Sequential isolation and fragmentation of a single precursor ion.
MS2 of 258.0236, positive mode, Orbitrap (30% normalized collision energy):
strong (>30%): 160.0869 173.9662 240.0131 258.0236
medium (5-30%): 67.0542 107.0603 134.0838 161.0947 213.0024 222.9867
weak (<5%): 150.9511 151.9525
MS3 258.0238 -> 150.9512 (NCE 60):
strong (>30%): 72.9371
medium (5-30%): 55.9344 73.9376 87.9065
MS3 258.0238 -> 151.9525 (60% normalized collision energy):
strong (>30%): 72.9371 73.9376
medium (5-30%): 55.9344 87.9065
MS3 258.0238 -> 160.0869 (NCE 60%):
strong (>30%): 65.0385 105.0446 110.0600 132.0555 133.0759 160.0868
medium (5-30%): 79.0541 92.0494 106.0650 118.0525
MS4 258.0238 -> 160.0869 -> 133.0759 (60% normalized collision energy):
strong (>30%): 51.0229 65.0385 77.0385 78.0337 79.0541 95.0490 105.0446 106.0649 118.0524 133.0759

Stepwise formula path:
C9H13BrN3O+ -(BrH3O)-> C9H10N3+ -(CHN)-> C8H9N2+
Adduct	[M+H]+
Formula	C9H12BrN3O
Smiles	OC1(CNc2ncncc2Br)CCC1
Name	1-{[(5-bromopyrimidin-4-yl)amino]methyl}cyclobutan-1-ol
